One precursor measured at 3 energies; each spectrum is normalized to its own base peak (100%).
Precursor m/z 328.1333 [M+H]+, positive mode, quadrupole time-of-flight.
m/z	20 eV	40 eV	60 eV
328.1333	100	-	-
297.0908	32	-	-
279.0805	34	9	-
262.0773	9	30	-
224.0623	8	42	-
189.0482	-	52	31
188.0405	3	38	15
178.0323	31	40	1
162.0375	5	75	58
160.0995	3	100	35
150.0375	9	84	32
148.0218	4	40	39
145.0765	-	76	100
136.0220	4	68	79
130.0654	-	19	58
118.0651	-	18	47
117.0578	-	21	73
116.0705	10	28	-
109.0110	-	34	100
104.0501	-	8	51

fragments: 297.0908 C13H17N2O4S+; 279.0805 C13H15N2O3S+; 262.0773 C13H14N2O2S+; 224.0623 C10H12N2O2S+; 189.0482 C10H9N2S+; 188.0405 C10H8N2S+; 178.0323 C9H8NOS+; 162.0375 C9H8NS+
formula: C14H21N3O4S
name: methyl 2-{4-[2-(methylsulfamoyl)phenyl]piperazin-1-yl}acetate
smiles: CNS(=O)(=O)c1ccccc1N1CCN(CC(=O)OC)CC1
